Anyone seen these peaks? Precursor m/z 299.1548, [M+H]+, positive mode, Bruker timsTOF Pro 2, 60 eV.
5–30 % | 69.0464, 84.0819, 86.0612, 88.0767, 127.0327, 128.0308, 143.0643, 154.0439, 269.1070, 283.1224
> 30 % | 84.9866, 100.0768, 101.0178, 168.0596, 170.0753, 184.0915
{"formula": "C13H22N4O2S", "smiles": "CN(CC(=O)N1CCOCC1)c1nc(C(C)(C)C)ns1"}
